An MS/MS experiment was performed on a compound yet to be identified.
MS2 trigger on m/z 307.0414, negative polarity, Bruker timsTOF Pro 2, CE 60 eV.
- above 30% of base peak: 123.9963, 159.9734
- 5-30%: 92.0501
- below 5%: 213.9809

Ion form [M-H]-; neutral M computed as 307.0414 + 1.0073 = 308.0487.
10 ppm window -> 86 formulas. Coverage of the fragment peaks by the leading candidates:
C15H14Cl2N2O +1.2 ppm, 100%
C14H14ClN2O2P +1.7 ppm, 100%
C10H16N2O5S2 -4.5 ppm, 100%
The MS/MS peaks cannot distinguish C15H14Cl2N2O from C10H16N2O5S2. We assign C15H14Cl2N2O (+1.2 ppm error, RDBE 9).
Annotated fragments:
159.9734 C6H4Cl2N-, loss of C9H9NO
123.9963 C6H3ClN-, loss of C9H10ClNO
92.0501 C6H6N-, loss of C9H7Cl2NO
Everything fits N-(2,4-dichlorophenyl)-2-(phenylamino)propanamide, C15H14Cl2N2O, SMILES CC(Nc1ccccc1)C(=O)Nc1ccc(Cl)cc1Cl.
